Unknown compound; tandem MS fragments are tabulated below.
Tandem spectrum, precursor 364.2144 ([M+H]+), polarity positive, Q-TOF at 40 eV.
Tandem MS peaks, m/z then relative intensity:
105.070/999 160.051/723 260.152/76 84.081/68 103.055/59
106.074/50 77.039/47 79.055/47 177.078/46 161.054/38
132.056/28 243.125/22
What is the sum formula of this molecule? C21H25N5O. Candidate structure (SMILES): Cc1[nH]nc2ncc(C(=O)NC3CCN(C(C)c4ccccc4)CC3)cc12.
